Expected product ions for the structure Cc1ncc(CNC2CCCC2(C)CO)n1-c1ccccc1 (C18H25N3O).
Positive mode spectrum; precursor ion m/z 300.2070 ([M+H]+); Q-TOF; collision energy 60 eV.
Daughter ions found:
- tall (above 30% of base peak): 91.055 [C7H7+] 117.058 118.065 159.092 [C10H11N2+]
- medium (5-30%): 77.039 [C6H5+] 103.054 130.066 171.092 [C11H11N2+]
- short (below 5%): 90.046 95.086 [C7H11+] 128.050 [C9H6N+] 144.081 170.084 [C11H10N2+]
